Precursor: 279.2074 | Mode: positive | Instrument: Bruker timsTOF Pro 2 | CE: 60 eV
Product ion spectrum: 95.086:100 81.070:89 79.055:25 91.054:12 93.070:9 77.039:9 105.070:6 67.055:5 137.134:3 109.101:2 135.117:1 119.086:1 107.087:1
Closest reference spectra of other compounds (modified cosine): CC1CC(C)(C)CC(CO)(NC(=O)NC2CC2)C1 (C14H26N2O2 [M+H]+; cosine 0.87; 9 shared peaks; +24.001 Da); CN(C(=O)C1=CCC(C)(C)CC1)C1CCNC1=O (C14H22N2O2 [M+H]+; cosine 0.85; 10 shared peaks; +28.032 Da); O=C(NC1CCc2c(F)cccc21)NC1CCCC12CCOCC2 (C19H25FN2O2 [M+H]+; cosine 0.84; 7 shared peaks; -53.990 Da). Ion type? [M+H]+. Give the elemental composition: C16H26N2O2. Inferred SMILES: CC1C(=O)N(C)CN1C(=O)C1CCC2CCCCC2C1.
